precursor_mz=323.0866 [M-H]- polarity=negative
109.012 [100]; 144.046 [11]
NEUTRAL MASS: 324.0932
CANDIDATE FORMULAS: C18H13F5 (+0.4 ppm), C18H16N2O2S (+1.9 ppm), C15H17F5S (-10.0 ppm); 73 CHNOPSFCl formulas within 10 ppm
FORMULA: C18H16N2O2S
FRAGMENTS: 144.046 C9H6NO-; 109.012 C6H5S-
RDBE: 12
GROUPS: amide, thioether, benzene ring, pyridine
SMILES: O=C(NCCSc1ccccc1)c1cc2ccccc2c(=O)[nH]1
INSTRUMENT: Bruker timsTOF Pro 2
COLLISION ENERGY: 40 eV
CCS: 178.1
